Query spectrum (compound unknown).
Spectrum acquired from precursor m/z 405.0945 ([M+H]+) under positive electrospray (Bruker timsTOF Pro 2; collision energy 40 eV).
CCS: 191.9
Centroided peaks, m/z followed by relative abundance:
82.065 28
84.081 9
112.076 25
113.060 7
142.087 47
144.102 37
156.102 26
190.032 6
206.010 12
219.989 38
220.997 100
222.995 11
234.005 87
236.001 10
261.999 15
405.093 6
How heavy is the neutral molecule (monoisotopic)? 404.0864
Formula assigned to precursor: C19H21N2O4S2+
Fragment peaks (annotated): 234.005 C11H8NOS2+, 220.997 C10H7NOS2+, 219.989 C10H6NOS2+, 144.102 C7H14NO2+, 142.087 C7H12NO2+
How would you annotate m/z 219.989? C10H6NOS2+
Name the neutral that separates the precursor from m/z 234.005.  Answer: C8H13NO3
Do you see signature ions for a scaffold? 84.081 = tetrahydropyridinium (piperidine type)
Molecular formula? C19H20N2O4S2
IHD? 11
Structure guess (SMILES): COC(=O)C1CCN(C(=O)COc2cc3sc(C)nc3c3sccc23)CC1
